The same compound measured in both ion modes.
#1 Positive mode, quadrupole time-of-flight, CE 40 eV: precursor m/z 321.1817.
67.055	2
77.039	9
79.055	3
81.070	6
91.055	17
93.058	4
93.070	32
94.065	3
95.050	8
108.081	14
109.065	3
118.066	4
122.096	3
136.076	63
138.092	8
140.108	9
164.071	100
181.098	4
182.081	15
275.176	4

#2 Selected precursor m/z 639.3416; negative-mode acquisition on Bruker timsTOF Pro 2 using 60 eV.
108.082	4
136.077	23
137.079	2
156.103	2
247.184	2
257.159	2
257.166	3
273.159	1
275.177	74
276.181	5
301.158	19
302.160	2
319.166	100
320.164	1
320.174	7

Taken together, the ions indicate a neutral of 320.1744 from 321.1817 as [M+H]+; 320.1744 from 639.3416 as [2M-H]-.
FORMULA: C17H24N2O4
FRAGMENTS: from the [2M-H]- precursor, 319.166 C17H23N2O4-, 275.177 C16H23N2O2-, 257.166 C16H21N2O-, 136.077 C8H10NO-, 108.082 C7H10N-
SMILES: n1c(O)cc(C(=O)N2CCCCC2CCC(=O)O)cc1C(C)C
